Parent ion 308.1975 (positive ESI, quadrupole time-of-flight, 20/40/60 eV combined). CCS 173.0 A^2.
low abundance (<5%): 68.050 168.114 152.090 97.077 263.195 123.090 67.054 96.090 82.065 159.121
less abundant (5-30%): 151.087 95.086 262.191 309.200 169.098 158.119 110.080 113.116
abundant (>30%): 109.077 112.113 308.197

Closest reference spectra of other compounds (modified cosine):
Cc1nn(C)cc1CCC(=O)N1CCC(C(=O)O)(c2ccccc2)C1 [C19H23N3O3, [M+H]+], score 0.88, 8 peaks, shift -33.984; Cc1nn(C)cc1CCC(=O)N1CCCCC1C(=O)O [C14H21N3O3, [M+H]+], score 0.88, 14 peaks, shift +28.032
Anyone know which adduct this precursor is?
[M+H]+
Based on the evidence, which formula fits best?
C16H25N3O3
Write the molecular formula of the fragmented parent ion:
C16H26N3O3+
Annotated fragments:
151.087 C8H11N2O+, 112.113 C7H14N+, 109.077 C6H9N2+
Proposed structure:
Cc1nn(C)cc1CCC(=O)NC1(C(=O)O)CCC(C)CC1
